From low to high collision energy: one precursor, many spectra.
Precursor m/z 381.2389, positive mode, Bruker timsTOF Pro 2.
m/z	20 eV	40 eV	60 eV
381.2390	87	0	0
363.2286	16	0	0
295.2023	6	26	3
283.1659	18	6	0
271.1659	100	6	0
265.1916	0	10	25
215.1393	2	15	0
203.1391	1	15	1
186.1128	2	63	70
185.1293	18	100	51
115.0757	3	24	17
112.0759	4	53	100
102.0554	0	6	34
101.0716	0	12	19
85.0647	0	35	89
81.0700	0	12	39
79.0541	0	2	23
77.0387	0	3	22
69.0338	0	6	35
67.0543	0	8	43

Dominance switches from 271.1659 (C13H23N2O4+) to 112.0759 (C6H10NO+) across the collision energy range.
- Precursor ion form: [M+H]+
- What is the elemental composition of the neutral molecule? C20H32N2O5
- Deduced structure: O=C(COCC1CCCO1)N1CCN(C(=O)C2CC2)C2(CCOCC2)CC1
- Compound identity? 1-{7-cyclopropanecarbonyl-3-oxa-7,10-diazaspiro[5.6]dodecan-10-yl}-2-[(oxolan-2-yl)methoxy]ethan-1-one
